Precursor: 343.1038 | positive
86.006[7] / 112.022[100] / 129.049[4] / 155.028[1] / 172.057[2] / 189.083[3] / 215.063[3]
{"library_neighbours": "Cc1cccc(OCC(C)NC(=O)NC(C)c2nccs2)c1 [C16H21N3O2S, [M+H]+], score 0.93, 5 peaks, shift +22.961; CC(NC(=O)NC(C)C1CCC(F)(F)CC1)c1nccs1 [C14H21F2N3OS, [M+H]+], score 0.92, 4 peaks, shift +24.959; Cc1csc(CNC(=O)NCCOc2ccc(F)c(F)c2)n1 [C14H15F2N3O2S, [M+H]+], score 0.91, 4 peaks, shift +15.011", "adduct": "[M+H]+", "neutral_mass": "342.0962", "formula": "C14H16F2N4O2S", "fragments": "129.049 C5H9N2S+, 112.022 C5H6NS+, 86.006 C3H4NS+", "rdbe": "8", "groups": "urea, pyridine, thiazole", "smiles": "CC(NC(=O)NCc1ccnc(OCC(F)F)c1)c1nccs1", "instrument": "Bruker timsTOF Pro 2", "collision_energy": "40 eV", "ccs": "171.9"}
